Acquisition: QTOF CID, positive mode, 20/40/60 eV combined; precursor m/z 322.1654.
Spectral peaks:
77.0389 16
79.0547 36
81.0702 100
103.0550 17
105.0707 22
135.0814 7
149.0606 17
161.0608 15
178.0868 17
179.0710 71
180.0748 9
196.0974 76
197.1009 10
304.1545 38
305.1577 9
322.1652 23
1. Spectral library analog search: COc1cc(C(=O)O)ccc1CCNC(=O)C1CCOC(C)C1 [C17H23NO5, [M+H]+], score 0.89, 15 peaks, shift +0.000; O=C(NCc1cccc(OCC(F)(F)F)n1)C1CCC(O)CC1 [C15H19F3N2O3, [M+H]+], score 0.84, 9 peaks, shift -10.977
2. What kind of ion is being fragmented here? [M+H]+
3. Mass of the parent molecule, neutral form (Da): 321.1576
4. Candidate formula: C17H23NO5
5. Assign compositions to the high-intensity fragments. 304.1545 C17H22NO4+; 196.0974 C10H14NO3+; 179.0710 C10H11O3+; 81.0702 C6H9+; 79.0547 C6H7+
6. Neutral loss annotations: H2O (water) to 304.1545
7. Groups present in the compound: carboxylic acid, amide, alcohol, methoxy, benzene ring
8. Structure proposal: COc1cc(C(=O)O)ccc1CCNC(=O)C1CCC(O)CC1
